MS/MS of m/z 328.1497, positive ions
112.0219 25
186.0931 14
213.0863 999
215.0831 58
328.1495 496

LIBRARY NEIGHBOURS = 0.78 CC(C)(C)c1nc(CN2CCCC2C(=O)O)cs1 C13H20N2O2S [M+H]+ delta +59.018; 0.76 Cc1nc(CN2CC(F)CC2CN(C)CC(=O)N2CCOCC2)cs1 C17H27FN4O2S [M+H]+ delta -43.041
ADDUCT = [M+H]+
CANDIDATE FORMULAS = C8H22FN9S2 (+0.2 ppm), C15H22FN3O2S (+2.3 ppm), C10H20F3N7S (-8.8 ppm); 40 CHNOPSFCl formulas within 10 ppm
FORMULA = C15H22FN3O2S
FRAGMENTS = 213.0863 C10H14FN2S+
SMILES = Cc1nc(CN2CC(F)CC2CN(C)C2CCOC2=O)cs1
INSTRUMENT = Bruker timsTOF Pro 2
COLLISION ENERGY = 20 eV
CCS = 169.9
